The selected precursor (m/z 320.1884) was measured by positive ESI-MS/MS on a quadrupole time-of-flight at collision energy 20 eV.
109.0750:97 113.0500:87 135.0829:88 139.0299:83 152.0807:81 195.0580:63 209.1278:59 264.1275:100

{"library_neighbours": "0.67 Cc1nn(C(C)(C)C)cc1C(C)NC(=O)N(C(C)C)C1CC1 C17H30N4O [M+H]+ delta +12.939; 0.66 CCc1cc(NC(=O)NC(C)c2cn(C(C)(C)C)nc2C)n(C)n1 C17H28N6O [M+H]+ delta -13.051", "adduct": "[M+H]+", "formula": "C16H22FN5O", "fragments": "152.0807 C7H10N3O+; 139.0299 C6H4FN2O+; 113.0500 C5H6FN2+; 109.0750 C6H9N2+", "smiles": "n1c(C)c(C(C)NC(=O)Nc2ccncc2F)cn1C(C)(C)C", "name": "3-[1-(1-tert-butyl-3-methyl-1H-pyrazol-4-yl)ethyl]-1-(3-fluoropyridin-4-yl)urea"}
